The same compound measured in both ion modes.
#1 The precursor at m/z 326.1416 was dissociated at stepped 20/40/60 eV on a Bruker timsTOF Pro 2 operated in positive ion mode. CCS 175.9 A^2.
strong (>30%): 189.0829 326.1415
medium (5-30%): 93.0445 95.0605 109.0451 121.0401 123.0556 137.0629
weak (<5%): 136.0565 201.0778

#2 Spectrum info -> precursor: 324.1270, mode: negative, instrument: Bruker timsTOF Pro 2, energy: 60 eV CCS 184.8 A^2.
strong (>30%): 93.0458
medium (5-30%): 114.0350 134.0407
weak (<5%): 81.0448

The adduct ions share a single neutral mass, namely 325.1343 from 326.1416 as [M+H]+; 325.1343 from 324.1270 as [M-H]-.
{"formula": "C17H16FN5O", "fragments": "from the [M-H]- precursor, 93.0458 C5H5N2-", "smiles": "Cc1nnccc1C(=O)NCCc1ccn(-c2ccc(F)cc2)n1"}
